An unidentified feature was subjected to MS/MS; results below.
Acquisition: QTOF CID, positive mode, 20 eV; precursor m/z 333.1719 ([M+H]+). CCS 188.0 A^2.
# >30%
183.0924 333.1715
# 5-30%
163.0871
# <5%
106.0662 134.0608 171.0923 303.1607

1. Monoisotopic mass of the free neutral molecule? 332.1637
2. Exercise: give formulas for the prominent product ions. 183.0924 C12H11N2+, 163.0871 C9H11N2O+
3. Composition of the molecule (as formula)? C20H20N4O
4. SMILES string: CCc1cccc(C(=O)N2CCc3c(cnn3-c3ccccc3)C2)n1
